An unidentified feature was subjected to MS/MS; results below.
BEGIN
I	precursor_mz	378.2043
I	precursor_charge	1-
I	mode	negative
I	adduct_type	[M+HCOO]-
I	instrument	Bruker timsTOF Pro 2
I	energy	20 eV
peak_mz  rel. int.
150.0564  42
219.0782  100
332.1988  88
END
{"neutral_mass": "333.2052", "precursor_ion": "C19H28N3O5-", "fragments": "332.1988 C18H26N3O3-; 219.0782 C11H11N2O3-; 150.0564 C8H8NO2-", "formula": "C18H27N3O3", "groups": "amide, urea, benzene ring", "smiles": "CC(=O)Nc1cccc(OCCNC(=O)N(C)C2CCCCC2)c1"}
